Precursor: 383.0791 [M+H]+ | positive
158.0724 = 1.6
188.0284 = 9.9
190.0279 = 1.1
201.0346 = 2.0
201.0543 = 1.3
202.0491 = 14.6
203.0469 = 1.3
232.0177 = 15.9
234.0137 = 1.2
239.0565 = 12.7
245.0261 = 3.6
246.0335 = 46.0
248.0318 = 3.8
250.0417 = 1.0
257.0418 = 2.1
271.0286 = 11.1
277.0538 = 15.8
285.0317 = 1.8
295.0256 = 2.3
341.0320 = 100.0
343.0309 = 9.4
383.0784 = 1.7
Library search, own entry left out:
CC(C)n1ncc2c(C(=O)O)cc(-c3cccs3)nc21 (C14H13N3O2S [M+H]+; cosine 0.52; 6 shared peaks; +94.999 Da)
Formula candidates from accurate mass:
C13H20ClF4O4P (-1.5 ppm), C16H13F3N4O2S (+1.8 ppm), C9H20ClFN4O7S (-1.8 ppm), C14H24ClN2O2PS2 (+3.4 ppm); 190 CHNOPSFCl formulas within 10 ppm
Best-fit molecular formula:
C16H13F3N4O2S
Putative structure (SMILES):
n1c(C=Cc2cnc(C(F)(F)F)s2)cc(C(=O)O)c2cnn(C(C)C)c12
Instrument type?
Bruker timsTOF Pro 2
CE:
40 eV
CCS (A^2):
192.9
